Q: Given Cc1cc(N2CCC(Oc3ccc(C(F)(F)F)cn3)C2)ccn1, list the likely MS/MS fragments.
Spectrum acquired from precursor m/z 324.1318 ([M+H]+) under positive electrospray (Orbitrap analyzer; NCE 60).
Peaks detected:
productMz=53.0384 | rel=50
productMz=93.0571 | rel=125
productMz=94.0649 | rel=46
productMz=109.0758 | rel=27
productMz=118.0650 | rel=68
productMz=121.0759 | rel=283
productMz=122.0837 | rel=46
productMz=132.0807 | rel=28
productMz=134.0963 | rel=101
productMz=144.0808 | rel=116
productMz=145.0760 | rel=30
productMz=146.0838 | rel=47
productMz=159.0918 | rel=39
productMz=161.1073 | rel=1000
productMz=164.0319 | rel=60
productMz=216.0636 | rel=25
